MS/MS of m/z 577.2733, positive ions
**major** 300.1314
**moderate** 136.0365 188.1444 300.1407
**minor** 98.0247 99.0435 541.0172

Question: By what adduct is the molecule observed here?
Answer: [2M+Na]+
Question: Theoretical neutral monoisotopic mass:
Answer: 277.1426
Question: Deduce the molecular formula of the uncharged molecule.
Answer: C14H19N3O3
Question: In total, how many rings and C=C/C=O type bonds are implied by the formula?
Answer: 7
Question: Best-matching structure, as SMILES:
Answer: CC(=O)N(C)CC(=O)N1CCC(Oc2ccncc2)C1
Question: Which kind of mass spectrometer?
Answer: Bruker timsTOF Pro 2
Question: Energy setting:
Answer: 60 eV
Question: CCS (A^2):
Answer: 227.4
